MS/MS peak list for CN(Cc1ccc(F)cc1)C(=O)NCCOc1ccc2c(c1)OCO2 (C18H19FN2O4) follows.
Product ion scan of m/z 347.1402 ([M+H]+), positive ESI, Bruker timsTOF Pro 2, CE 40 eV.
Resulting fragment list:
109.045;1.000 209.109;0.173 99.055;0.033 132.081;0.030 189.103;0.025 83.029;0.022.
